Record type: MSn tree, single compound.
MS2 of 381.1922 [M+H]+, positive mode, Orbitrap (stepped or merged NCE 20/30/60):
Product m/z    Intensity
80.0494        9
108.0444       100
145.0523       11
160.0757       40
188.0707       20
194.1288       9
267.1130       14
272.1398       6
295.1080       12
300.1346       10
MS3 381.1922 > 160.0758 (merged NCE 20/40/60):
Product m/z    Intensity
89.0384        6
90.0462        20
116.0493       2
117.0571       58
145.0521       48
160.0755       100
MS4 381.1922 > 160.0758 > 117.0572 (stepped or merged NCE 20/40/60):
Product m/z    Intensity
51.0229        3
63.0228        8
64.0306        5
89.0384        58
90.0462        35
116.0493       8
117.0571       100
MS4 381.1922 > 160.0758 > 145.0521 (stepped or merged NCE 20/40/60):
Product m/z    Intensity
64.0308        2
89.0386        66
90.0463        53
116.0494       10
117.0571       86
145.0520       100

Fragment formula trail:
C21H25N4O3+ -(C11H15N3O2)-> C10H10NO+ -(C2H3O)-> C8H7N+
C21H25N4O3+ -(C11H15N3O2)-> C10H10NO+ -(CH3)-> C9H7NO+
Suggest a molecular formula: C21H24N4O3. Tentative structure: COc1ccc2[nH]cc(CC(=O)N3CCN(C(=O)c4cccn4C)CC3)c2c1.
